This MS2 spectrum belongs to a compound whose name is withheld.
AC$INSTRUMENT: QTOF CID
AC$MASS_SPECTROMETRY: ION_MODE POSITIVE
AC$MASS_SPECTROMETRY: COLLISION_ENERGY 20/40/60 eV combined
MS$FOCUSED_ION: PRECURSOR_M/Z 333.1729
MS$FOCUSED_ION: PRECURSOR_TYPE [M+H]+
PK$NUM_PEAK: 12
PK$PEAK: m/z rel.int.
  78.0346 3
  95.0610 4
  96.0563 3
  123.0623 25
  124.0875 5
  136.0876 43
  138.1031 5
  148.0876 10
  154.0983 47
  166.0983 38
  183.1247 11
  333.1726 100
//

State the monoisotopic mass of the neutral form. 332.1649
Q: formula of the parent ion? C17H22FN4O2+
Annotate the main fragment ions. 138.1031 C7H12N3+; 123.0623 C8H8F+
What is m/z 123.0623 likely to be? C8H8F+
Assign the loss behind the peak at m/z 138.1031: C10H10FNO2
Molecular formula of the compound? C17H21FN4O2
Ring/double-bond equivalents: 9
Identify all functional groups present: amide, benzene ring, aryl fluoride
Q: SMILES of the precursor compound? Cc1ccc(F)c(CC(=O)NCC2CCOC2c2nnc(C)[nH]2)c1
